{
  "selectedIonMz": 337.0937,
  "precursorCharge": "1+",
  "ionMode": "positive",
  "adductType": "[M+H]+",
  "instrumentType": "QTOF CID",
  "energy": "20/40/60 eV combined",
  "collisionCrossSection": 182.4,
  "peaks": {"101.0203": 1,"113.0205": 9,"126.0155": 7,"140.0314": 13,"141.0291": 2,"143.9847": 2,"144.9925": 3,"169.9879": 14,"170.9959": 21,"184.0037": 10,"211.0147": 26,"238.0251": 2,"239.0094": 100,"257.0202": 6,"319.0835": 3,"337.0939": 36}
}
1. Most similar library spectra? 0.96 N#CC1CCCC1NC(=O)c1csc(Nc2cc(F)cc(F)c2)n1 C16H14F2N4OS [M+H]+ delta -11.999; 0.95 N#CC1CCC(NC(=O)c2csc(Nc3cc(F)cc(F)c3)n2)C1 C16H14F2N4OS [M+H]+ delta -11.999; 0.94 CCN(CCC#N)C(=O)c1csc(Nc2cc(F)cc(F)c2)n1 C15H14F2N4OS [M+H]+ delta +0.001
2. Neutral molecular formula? C15H14F2N4OS
3. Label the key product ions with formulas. 319.0835 C15H13F2N4S+; 239.0094 C10H5F2N2OS+; 211.0147 C9H5F2N2S+; 126.0155 C6H2F2N+; 113.0205 C6H3F2+
4. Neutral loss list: H2O (water) to 319.0835
5. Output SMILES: CC(C)(C#N)CNC(=O)c1csc(Nc2cc(F)cc(F)c2)n1
6. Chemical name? N-(2-cyano-2,2-dimethylethyl)-2-[(3,5-difluorophenyl)amino]-1,3-thiazole-4-carboxamide
